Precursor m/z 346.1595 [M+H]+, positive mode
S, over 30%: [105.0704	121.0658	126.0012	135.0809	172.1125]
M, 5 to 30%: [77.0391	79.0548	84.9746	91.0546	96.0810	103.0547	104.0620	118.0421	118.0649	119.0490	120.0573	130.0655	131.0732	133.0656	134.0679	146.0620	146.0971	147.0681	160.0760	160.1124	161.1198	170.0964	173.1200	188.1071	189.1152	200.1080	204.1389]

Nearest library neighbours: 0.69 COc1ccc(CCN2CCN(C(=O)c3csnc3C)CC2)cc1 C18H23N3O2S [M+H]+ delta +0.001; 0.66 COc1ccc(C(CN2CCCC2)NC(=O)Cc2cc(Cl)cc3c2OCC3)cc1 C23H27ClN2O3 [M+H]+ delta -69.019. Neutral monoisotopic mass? 345.1511. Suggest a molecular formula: C18H23N3O2S. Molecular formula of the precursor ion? C18H24N3O2S+. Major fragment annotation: 204.1389 C13H18NO+; 173.1200 C12H15N+; 172.1125 C12H14N+; 135.0809 C9H11O+; 126.0012 C5H4NOS+; 121.0658 C8H9O+; 105.0704 C8H9+; 103.0547 C8H7+. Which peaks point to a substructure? 91.0546 = benzyl/tropylium, 77.0391 = phenyl. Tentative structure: COc1ccc(C(CN2CCCC2)NC(=O)c2csnc2C)cc1. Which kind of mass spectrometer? Bruker timsTOF Pro 2. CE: 60 eV. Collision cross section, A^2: 187.3.
